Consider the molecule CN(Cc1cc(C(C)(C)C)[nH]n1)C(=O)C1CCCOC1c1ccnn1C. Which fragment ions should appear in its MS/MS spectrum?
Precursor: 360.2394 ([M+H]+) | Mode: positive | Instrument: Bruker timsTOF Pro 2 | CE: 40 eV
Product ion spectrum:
m/z 121.077,2 C7H9N2+ / 122.085,5 C7H10N2+ / 137.108,100 C8H13N2+ / 147.093,4 C9H11N2+ / 165.067,3 C8H9N2O2+ / 167.119,9 C9H15N2O+ / 168.150,2 C9H18N3+ / 175.087,3 C10H11N2O+ / 193.099,8 C10H13N2O2+ / 224.140,3 C11H18N3O2+.
CCS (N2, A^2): 182.9
